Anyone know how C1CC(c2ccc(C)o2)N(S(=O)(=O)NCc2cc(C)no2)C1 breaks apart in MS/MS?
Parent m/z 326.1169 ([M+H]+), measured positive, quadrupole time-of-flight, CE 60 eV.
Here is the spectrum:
strong (>30%): 91.055 115.055 79.055
medium (5-30%): 77.039 117.070 135.081 105.070 95.050 96.045 107.086
weak (<5%): 93.070 107.049
